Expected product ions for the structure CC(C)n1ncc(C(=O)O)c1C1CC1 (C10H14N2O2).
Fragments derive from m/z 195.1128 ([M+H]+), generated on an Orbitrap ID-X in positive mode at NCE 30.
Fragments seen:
strong (>30%): 135.055 [C7H7N2O+] 153.066 [C7H9N2O2+]
medium (5-30%): 107.060 [C6H7N2+] 80.049 125.034 [C5H5N2O2+] 43.054 [C3H7+]
weak (<5%): 195.113 [C10H15N2O2+] 125.071 [C6H9N2O+] 41.038 [C3H5+] 81.044 [C4H5N2+] 149.107 [C9H13N2+] 108.044
